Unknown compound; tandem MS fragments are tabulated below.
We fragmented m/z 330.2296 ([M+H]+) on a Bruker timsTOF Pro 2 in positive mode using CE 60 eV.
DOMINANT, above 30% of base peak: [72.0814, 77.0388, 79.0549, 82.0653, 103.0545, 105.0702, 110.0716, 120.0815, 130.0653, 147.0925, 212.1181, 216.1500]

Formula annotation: C18H27N5O
Structural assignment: Cc1cccc(C)c1-n1nnnc1CNC1CC(C)(C)OC1(C)C
Compound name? N-{[1-(2,6-dimethylphenyl)-1H-1,2,3,4-tetrazol-5-yl]methyl}-2,2,5,5-tetramethyloxolan-3-amine
